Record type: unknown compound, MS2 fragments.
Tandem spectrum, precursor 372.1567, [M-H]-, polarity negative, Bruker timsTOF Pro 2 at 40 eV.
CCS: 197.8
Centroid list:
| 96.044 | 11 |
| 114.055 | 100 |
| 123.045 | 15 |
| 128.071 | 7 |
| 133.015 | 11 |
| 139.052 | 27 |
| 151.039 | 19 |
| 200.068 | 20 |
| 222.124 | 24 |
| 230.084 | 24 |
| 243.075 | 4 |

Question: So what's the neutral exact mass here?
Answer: 373.1638
Question: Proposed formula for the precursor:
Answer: C19H22N3O5-
Question: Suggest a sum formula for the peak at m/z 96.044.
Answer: C5H6NO-
Question: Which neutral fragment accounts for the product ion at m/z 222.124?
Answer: C8H6O3
Question: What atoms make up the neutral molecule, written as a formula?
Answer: C19H23N3O5
Question: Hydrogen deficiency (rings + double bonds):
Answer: 10
Question: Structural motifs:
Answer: amide, phenol, methoxy, benzene ring, piperidine
Question: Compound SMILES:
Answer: COc1ccc(C(=O)N2CCCCC2c2nnc(C3CCCO3)o2)c(O)c1
Question: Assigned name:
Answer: 5-methoxy-2-(2-{5-[(2R)-oxolan-2-yl]-1,3,4-oxadiazol-2-yl}piperidine-1-carbonyl)phenol
